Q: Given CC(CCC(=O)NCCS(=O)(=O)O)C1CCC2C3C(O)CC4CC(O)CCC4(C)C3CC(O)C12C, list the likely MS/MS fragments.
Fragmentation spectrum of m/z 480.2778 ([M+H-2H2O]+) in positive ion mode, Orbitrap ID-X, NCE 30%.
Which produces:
[337.2525, 100] [C24H33O+],[218.1176, 90],[462.2658, 88] [C26H40NO4S+],[126.0214, 66] [C2H8NO3S+],[319.2413, 61],[227.1437, 60] [C16H19O+]
